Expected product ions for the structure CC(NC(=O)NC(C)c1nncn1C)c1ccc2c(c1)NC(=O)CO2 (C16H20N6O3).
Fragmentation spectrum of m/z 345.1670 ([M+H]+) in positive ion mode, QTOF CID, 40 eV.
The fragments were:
84.056 66 (C3H6N3+)
110.072 15 (C5H8N3+)
119.049 8 (C8H7O+)
127.099 7 (C5H11N4+)
148.076 26 (C9H10NO+)
153.078 16 (C6H9N4O+)
170.105 8 (C6H12N5O+)
176.071 100 (C10H10NO2+)
Ion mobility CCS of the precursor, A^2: 172.3
